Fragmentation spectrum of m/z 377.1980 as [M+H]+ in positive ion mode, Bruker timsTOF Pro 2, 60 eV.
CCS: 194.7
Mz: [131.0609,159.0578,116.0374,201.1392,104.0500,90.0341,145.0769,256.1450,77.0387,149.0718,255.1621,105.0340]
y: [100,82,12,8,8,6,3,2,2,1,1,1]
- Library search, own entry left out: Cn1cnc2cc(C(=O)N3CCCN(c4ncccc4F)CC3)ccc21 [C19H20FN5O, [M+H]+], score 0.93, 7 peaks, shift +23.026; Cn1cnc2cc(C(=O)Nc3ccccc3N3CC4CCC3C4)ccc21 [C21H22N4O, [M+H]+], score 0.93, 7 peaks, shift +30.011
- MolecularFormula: C22H24N4O2
- State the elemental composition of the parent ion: C22H25N4O2+
- SMILES: Cn1cnc2cc(C(=O)N3CCCCC3CNC(=O)c3ccccc3)ccc21
